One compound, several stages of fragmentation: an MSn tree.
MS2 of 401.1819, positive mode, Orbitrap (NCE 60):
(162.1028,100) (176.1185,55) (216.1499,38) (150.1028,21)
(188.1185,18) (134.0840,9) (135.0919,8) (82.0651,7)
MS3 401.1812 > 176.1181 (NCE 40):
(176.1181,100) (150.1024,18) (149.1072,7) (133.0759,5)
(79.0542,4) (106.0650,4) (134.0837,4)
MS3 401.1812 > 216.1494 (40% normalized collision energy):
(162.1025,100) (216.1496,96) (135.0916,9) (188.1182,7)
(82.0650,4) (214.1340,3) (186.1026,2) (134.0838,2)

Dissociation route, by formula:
C21H26FN4OS+ -(C11H12FNOS)-> C10H14N3+
C21H26FN4OS+ -(C8H8FNOS)-> C13H18N3+
ADDUCT: [M+H]+
FORMULA: C21H25FN4OS
SMILES: O=C(CSc1ccc(F)cc1)NC1CCN(c2cc3c(nn2)CCCC3)CC1
